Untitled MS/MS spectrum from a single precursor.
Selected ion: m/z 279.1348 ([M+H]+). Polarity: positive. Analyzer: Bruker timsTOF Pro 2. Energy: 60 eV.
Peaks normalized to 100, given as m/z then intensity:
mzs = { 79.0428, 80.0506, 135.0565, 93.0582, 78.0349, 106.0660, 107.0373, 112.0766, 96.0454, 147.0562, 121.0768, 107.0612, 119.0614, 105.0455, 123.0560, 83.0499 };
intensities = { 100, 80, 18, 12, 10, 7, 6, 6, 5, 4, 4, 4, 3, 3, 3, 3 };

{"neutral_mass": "278.1267", "precursor_ion": "C14H19N2O4+", "fragments": "135.0565 C7H7N2O+, 112.0766 C6H10NO+, 107.0373 C6H5NO+, 106.0660 C7H8N+, 93.0582 C6H7N+, 80.0506 C5H6N+, 79.0428 C5H5N+, 78.0349 C5H4N+", "formula": "C14H18N2O4", "rdbe": "7", "groups": "carboxylic acid; amide; pyridine", "smiles": "O=C(O)CCN(CC1CCCO1)C(=O)c1ccncc1", "name": "3-{N-[(oxolan-2-yl)methyl]-1-(pyridin-4-yl)formamido}propanoic acid"}
